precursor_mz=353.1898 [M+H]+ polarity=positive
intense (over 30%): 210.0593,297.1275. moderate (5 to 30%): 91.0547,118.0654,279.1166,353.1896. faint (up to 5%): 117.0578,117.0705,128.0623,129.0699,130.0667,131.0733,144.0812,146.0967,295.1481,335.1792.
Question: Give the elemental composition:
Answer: C18H28N2O3S
Question: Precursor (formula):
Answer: C18H29N2O3S+
Question: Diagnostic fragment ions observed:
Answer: 91.0547 = benzyl/tropylium
Question: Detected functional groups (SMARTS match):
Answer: secondary amine, aniline nitrogen, sulfonamide, benzene ring
Question: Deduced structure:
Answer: CC1(C)CC(NCc2cccc(N3CCCS3(=O)=O)c2)C(C)(C)O1
Question: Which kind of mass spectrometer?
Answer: Bruker timsTOF Pro 2
Question: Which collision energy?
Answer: 20/40/60 eV combined
Question: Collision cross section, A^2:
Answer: 183.2
